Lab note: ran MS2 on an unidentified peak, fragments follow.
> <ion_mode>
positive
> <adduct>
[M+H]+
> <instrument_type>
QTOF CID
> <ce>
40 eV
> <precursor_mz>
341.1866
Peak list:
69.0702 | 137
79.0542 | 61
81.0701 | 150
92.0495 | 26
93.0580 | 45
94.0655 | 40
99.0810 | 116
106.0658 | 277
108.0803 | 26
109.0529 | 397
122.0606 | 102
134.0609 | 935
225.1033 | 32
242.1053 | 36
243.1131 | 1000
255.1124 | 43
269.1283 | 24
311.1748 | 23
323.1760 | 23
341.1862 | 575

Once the [M+H]+ adduct is accounted for, M = 341.1866 - 1.0073 = 340.1793 Da.
Formula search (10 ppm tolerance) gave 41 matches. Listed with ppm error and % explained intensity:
C20H24N2O3 +1.9 ppm, 100%
C13H21FN8O2 +6.4 ppm, 99%
C18H23F3N2O +9.0 ppm, 99%
C16H20N8O +9.7 ppm, 100%
Both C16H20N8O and C20H24N2O3 rationalize the MS/MS pattern to the same extent, and the correct formula is C20H24N2O3 (+1.9 ppm, RDBE 10).
Top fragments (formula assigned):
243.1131 C14H15N2O2+, loss of C6H10O
134.0609 C8H8NO+, loss of C12H17NO2
122.0606 C7H8NO+, loss of C13H17NO2
109.0529 C6H7NO+, loss of C14H18NO2
106.0658 C7H8N+, loss of C13H17NO3
99.0810 C6H11O+, loss of C14H14N2O2
81.0701 C6H9+, loss of C14H16N2O3
79.0542 C6H7+, loss of C14H18N2O3
69.0702 C5H9+, loss of C15H16N2O3
Proposed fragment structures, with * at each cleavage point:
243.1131 *Oc1ccc(NC(=O)CCc2cccnc2)cc1
134.0609 *C(=O)CCc1cccnc1
122.0606 *COc1ccc(N*)cc1
109.0529 *Nc1ccc(O*)cc1
With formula C20H24N2O3, the structure that explains the spectrum is O=C(CCc1cccnc1)Nc1ccc(OCC2CCOCC2)cc1.
